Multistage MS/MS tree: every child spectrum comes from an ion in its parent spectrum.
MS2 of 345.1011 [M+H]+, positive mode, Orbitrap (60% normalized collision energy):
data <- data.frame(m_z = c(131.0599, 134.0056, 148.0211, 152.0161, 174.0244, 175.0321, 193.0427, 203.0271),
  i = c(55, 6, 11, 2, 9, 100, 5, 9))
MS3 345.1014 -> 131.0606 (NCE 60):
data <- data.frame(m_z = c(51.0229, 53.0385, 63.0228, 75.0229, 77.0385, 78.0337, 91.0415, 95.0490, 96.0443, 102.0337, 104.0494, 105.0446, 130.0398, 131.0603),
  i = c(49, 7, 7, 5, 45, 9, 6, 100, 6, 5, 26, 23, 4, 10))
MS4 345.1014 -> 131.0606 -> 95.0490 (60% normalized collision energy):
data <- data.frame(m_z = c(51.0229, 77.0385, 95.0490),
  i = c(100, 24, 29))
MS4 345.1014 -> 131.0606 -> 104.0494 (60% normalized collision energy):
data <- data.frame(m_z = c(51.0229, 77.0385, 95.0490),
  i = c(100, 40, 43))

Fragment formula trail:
C16H17N4O3S+ -(C8H10N2O3S)-> C8H7N2+ -(CHN)-> C7H6N+
{"formula": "C16H16N4O3S", "smiles": "CCN(C(=O)c1cccc(Nc2nccs2)c1)C1CC(=O)NC1=O"}
